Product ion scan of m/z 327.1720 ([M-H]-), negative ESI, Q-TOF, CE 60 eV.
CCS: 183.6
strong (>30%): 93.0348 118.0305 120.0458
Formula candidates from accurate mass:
C19H24N2O3 (+1.8 ppm), C10H29N6O2PS (-5.3 ppm), C17H21FN6 (-5.8 ppm); 38 CHNOPSFCl formulas within 10 ppm
Molecular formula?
C19H24N2O3
For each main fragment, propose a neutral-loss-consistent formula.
120.0458 C7H6NO-; 118.0305 C7H4NO-; 93.0348 C6H5O-
Q: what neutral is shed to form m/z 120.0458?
C12H17NO2
Structural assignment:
CC1(C)CC(NC(=O)CC2(C#N)CCOCC2)c2ccccc2O1
Name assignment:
2-(4-cyanooxan-4-yl)-N-(2,2-dimethyl-3,4-dihydro-2H-1-benzopyran-4-yl)acetamide
